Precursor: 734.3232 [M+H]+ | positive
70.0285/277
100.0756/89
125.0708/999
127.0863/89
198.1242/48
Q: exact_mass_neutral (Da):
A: 733.3162
Q: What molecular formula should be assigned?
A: C40H49Cl2N5O4
Q: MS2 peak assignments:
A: 198.1242 C9H16N3O2+; 127.0863 C6H11N2O+; 125.0708 C6H9N2O+; 100.0756 C5H10NO+; 70.0285 C3H4NO+
Q: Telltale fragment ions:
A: 100.0756 = methylene-morpholinium
Q: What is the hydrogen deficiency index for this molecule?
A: 18
Q: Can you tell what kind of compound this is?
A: Phenylpropanoids and polyketides / Stilbenes
Q: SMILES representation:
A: CCOc1cc(C(C)(C)C)ccc1C1=NC(C)(c2ccc(Cl)cc2)C(C)(c2ccc(Cl)cc2)N1C(=O)N1CCN(CC(=O)N2CCOCC2)CC1
Q: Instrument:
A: Orbitrap ID-X
Q: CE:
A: 60% (normalized)
